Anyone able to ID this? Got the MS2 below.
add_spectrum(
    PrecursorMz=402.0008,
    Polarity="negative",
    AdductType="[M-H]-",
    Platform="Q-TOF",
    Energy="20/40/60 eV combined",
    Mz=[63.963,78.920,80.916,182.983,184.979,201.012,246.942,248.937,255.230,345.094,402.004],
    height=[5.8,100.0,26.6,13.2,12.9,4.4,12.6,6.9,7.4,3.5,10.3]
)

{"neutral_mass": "403.0089", "precursor_ion": "C15H17BrNO5S-", "fragments": "246.942 C8H8BrO2S-; 201.012 C7H7NO4S-; 78.920 Br-; 63.963 O2S-", "diagnostic_ions": "78.920 = bromide", "formula": "C15H18BrNO5S", "rdbe": "7", "groups": "ester; amide; methoxy; benzene ring; aryl bromide", "smiles": "COC(=O)C(NC(=O)CS(=O)(=O)Cc1cccc(Br)c1)C1CC1", "name": "methyl 2-{2-[(3-bromophenyl)methanesulfonyl]acetamido}-2-cyclopropylacetate"}
